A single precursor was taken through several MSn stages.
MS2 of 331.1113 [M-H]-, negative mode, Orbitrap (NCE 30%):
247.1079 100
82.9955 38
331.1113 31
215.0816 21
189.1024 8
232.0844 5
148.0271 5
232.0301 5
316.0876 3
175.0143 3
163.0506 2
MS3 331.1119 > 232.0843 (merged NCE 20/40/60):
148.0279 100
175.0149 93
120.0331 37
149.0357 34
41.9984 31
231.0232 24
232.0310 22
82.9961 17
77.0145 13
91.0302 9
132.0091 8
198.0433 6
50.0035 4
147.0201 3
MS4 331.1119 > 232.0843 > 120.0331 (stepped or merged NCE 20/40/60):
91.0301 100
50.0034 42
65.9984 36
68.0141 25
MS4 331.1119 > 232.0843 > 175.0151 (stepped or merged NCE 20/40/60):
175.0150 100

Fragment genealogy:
C17H19N2O3S- -(C5H7S)-> C12H12N2O3-
Q: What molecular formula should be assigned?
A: C17H20N2O3S
Q: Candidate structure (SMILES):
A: CCCCC(=O)Nc1ccc(NC(=O)c2cccs2)cc1OC
